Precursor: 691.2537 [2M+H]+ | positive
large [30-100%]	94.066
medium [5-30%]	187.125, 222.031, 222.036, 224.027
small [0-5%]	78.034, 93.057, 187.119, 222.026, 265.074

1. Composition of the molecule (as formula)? C18H20ClN3O2
2. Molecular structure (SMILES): CN(Cc1cccn1C)C(=O)c1cc(N2CCCC2=O)ccc1Cl
3. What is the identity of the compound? 2-chloro-N-methyl-N-[(1-methyl-1H-pyrrol-2-yl)methyl]-5-(2-oxopyrrolidin-1-yl)benzamide
4. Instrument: Bruker timsTOF Pro 2
5. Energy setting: 60 eV
6. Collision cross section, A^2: 251.2
